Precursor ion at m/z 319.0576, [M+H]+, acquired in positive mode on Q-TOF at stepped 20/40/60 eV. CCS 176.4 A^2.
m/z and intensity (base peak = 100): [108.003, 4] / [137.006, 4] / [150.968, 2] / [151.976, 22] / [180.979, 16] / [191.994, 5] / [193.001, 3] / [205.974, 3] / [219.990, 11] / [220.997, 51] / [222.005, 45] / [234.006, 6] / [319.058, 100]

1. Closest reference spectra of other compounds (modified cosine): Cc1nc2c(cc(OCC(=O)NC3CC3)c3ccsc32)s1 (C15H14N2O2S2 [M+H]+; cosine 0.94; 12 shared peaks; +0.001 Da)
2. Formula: C15H14N2O2S2
3. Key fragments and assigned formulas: 234.006 C11H8NOS2+, 222.005 C10H8NOS2+, 220.997 C10H7NOS2+, 219.990 C10H6NOS2+, 205.974 C9H4NOS2+, 191.994 C9H6NS2+
4. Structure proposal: C=CCNC(=O)COc1cc2sc(C)nc2c2sccc12
